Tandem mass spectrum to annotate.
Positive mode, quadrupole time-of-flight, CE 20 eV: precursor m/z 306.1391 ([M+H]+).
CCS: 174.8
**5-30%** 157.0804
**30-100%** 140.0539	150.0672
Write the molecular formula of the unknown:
C14H19N5OS
Canonical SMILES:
CCc1ncc(NC(=O)NC(C)(C)c2ncc(C)s2)cn1
Which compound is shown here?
1-(2-ethylpyrimidin-5-yl)-3-[2-(5-methyl-1,3-thiazol-2-yl)propan-2-yl]urea
